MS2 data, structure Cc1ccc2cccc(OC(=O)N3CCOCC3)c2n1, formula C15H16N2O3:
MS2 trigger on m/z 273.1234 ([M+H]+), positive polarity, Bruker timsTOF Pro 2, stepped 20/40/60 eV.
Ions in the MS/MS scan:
strong (>30%): 114.0557 186.0558 273.1242
medium (5-30%): 70.0298 142.0656
